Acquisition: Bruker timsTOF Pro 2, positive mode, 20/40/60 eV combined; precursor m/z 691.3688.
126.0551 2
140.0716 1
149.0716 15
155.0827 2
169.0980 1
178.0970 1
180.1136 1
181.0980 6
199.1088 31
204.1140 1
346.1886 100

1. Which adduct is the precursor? [2M+H]+
2. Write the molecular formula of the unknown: C17H23N5O3
3. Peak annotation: 346.1886 C17H24N5O3+; 181.0980 C9H13N2O2+; 149.0716 C8H9N2O+
4. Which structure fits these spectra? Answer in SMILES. C1CC1Cn1cc(C(=O)N2CC(N3CC(C(=O)NC)CC3=O)C2)cn1
